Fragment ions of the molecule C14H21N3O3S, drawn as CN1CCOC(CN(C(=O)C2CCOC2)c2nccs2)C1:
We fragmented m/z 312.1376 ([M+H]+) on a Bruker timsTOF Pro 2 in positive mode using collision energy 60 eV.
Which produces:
* (69.034, 8)
* (70.065, 14)
* (72.081, 26)
* (86.006, 30)
* (86.097, 8)
* (88.076, 25)
* (95.060, 6)
* (100.076, 7)
* (111.002, 35)
* (112.022, 12)
* (112.077, 14)
* (113.018, 100)
* (114.092, 38)
* (127.035, 6)
* (139.033, 97)
* (157.044, 80)
CCS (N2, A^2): 164.5
